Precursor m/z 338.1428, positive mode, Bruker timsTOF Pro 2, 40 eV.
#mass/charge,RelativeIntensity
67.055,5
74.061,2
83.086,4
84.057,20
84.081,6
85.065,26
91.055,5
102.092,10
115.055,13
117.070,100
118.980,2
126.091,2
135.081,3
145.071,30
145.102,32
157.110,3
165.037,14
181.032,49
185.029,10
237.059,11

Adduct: [M+H]+
MolecularFormula: C17H23NO4S
Annotated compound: 2-(2,3-dihydro-1H-indene-5-sulfonyl)-N-[(oxolan-2-yl)methyl]propanamide
Top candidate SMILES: CC(C(=O)NCC1CCCO1)S(=O)(=O)c1ccc2c(c1)CCC2
